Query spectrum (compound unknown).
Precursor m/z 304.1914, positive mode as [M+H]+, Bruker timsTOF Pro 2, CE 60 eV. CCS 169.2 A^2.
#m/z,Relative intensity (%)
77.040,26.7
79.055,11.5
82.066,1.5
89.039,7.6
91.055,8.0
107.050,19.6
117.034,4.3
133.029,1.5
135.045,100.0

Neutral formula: C18H25NO3. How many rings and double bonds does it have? 7. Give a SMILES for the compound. O=C(O)c1cccc(CN2CCC(C3CCCCO3)CC2)c1.
